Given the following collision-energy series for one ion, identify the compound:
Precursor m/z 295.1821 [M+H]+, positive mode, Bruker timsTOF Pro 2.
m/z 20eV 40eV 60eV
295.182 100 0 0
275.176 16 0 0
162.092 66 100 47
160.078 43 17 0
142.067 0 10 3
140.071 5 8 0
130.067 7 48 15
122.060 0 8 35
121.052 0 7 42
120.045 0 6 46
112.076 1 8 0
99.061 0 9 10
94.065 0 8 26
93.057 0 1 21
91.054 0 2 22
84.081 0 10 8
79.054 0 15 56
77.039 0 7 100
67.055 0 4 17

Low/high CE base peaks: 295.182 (C16H24FN2O2+) / 77.039 (C6H5+).
{"fragments": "275.176 C16H23N2O2+; 162.092 C7H13FNO2+; 160.078 C7H11FNO2+; 142.067 C7H9FNO+; 130.067 C6H9FNO+; 122.060 C7H8NO+; 121.052 C7H7NO+; 120.045 C4H7FNO2+", "formula": "C16H23FN2O2", "name": "[1-(1-cyclopropyl-2,5-dimethyl-1H-pyrrole-3-carbonyl)-3-fluoropiperidin-3-yl]methanol", "smiles": "Cc1cc(C(=O)N2CCCC(F)(CO)C2)c(C)n1C1CC1"}
